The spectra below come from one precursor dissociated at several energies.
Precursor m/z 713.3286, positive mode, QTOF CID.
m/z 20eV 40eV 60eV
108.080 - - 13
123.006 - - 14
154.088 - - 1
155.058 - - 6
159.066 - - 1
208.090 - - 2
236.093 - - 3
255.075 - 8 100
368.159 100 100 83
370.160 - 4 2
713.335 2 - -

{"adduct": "[2M+Na]+", "fragments": "368.159 C18H23N3NaO4+; 123.006 C4H4NaO3+; 108.080 C5H11NNa+", "formula": "C18H23N3O4", "smiles": "Cc1ccc(-c2noc(CCC(=O)NC(C(=O)O)C(C)(C)C)n2)cc1"}
